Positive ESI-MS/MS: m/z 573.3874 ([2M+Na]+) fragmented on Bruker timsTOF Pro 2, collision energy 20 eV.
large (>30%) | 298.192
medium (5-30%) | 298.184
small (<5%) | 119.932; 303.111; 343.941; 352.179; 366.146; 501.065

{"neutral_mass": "275.1998", "formula": "C16H25N3O"}
